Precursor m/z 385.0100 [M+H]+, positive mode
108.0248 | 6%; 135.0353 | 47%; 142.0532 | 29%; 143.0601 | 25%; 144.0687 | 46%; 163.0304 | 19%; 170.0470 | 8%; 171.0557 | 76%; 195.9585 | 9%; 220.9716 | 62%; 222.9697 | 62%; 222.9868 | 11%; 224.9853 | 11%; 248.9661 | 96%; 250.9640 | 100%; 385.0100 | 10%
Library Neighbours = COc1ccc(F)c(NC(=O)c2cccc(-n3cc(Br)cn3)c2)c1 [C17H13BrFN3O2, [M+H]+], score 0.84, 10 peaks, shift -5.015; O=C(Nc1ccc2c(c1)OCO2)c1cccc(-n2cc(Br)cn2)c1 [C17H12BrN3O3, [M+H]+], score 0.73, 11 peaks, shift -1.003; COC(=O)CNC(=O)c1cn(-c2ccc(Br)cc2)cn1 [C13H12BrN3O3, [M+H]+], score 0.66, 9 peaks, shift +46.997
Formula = C17H10BrFN4O
Groups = amide, nitrile, benzene ring, pyrazole, aryl fluoride, aryl bromide
Smiles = N#Cc1ccc(NC(=O)c2cccc(-n3cc(Br)cn3)c2)c(F)c1
Instrument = Bruker timsTOF Pro 2
Collision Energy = 40 eV
Ccs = 193.2
